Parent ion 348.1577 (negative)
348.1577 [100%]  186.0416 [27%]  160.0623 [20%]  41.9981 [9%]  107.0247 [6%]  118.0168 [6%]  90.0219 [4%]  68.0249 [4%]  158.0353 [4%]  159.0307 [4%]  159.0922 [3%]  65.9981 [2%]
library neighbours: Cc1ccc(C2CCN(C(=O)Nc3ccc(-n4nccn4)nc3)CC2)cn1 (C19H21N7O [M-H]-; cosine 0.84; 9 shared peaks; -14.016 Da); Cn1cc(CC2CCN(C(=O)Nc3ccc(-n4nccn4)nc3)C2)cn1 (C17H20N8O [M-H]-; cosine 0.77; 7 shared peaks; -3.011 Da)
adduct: [M-H]-
formula: C18H19N7O
smiles: O=C(Nc1ccc(-n2nccn2)nc1)N1CCC(c2cccnc2)CC1
instrument: Orbitrap ID-X
collision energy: merged NCE 20/45/60
